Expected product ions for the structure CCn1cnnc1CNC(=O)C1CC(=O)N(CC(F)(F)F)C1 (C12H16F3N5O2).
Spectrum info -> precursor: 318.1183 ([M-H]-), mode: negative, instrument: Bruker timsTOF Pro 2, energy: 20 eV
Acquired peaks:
**S >30%** 207.089
**M 5-30%** 318.118 / 298.113 / 290.086
**W <5%** 98.025 / 97.052
CCS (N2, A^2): 169.8
